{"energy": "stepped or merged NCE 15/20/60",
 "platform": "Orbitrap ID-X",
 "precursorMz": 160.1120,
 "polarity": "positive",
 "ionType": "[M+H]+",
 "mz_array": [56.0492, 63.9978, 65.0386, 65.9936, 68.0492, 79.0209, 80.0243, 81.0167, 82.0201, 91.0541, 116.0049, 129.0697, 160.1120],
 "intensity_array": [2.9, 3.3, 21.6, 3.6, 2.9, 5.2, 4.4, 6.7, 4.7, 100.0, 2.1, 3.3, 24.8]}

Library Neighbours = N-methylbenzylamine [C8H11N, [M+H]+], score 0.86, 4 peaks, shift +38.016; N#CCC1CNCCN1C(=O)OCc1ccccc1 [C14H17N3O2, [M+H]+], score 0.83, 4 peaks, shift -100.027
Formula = C11H13N
Precursor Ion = C11H14N+
Fragments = 129.0697 C10H9+; 91.0541 C7H7+; 65.0386 C5H5+
Class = Phenylmethylamines
Name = pargyline
Smiles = C#CCN(C)Cc1ccccc1
